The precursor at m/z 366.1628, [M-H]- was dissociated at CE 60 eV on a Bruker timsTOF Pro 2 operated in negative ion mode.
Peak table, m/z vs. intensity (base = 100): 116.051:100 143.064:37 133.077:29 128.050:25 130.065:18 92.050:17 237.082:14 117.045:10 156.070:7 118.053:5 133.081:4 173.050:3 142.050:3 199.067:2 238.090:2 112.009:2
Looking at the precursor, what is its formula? C21H21FN3O2-
Deduce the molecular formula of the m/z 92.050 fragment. C6H6N-
What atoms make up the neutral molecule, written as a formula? C21H22FN3O2
Which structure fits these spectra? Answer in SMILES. CC(C)C(NCc1cn(-c2ccccc2)nc1-c1ccc(F)cc1)C(=O)O
